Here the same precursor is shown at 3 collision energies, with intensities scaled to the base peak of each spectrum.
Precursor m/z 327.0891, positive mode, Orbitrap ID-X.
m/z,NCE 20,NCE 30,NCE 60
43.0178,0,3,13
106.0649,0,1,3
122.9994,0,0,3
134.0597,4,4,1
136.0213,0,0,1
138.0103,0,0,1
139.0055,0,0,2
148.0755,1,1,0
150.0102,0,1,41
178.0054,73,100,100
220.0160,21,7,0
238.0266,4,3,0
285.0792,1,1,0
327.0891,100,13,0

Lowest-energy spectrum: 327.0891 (C18H16ClN2O2+) on top. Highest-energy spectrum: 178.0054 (C9H5ClNO+) on top.
ADDUCT	[M+H]+
FORMULA	C18H15ClN2O2
SMILES	c1cccc(-c2noc(C)c2C(=O)N(C)c2ccccc2)c1Cl
NAME	3-(2-chlorophenyl)-N,5-dimethyl-N-phenyl-1,2-oxazole-4-carboxamide
